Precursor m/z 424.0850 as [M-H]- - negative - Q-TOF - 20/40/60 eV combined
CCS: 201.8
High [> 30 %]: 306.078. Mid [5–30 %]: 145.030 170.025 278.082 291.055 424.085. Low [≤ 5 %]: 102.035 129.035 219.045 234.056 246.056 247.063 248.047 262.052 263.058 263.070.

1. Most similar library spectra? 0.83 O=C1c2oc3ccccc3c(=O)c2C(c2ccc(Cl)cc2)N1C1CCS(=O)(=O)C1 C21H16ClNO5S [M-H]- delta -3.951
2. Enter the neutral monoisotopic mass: 425.0933
3. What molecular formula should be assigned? C22H19NO6S
4. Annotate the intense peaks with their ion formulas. 306.078 C18H12NO4-, 291.055 C17H9NO4-, 278.082 C17H12NO3-, 170.025 C10H4NO2-, 145.030 C9H5O2-
5. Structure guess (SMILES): COc1cccc(C2c3c(oc4ccccc4c3=O)C(=O)N2C2CCS(=O)(=O)C2)c1
